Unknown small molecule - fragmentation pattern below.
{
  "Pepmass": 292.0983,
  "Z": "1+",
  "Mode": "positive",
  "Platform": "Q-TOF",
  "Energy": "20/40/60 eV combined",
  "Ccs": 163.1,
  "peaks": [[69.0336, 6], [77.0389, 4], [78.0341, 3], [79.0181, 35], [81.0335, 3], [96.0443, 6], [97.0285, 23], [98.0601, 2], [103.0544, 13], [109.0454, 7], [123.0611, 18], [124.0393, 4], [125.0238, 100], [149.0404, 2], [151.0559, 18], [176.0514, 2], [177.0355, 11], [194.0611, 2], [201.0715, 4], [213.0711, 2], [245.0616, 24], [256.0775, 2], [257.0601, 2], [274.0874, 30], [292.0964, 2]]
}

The [M+H]+ assignment implies a neutral mass of 292.0983 - 1.0073 = 291.0910 Da.
Even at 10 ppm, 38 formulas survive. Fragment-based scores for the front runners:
C15H14FNO4 +1.2 ppm, 98%
C12H15F2NO5 -2.8 ppm, 94%
C10H15ClFN5O2 +4.1 ppm, 94%
C9H15FN5O3P +4.7 ppm, 100%
C8H11F2N7O3 +6.5 ppm, 99%
C15H14FNO4 and C9H15FN5O3P explain the fragments about equally well. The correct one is C15H14FNO4 (+1.2 ppm, RDBE 9).
Can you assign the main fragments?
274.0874 C15H13FNO3+, loss of water (H2O)
151.0559 C9H8FO+, loss of C6H7NO3
125.0238 C6H5O3+, loss of C9H10FNO
97.0285 C5H5O2+, loss of C10H10FNO2
79.0181 C5H3O+, loss of C10H12FNO3
These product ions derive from O=C(CCc1cccc(F)c1)NCc1ccc(C(=O)O)o1, molecular formula C15H14FNO4.
